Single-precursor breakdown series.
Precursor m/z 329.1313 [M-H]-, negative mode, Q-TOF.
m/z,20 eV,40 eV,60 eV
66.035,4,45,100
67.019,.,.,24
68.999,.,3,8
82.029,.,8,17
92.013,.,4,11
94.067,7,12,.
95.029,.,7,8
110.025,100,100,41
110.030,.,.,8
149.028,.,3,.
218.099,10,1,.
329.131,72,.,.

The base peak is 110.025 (C5H4NO2-) when the collision energy is low and 66.035 (C4H4N-) when it is high.
1. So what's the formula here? C18H19FN2O3
2. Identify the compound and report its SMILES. NC(=O)c1ccc(C(=O)NC(c2ccc(F)cc2)C2CCCC2)o1
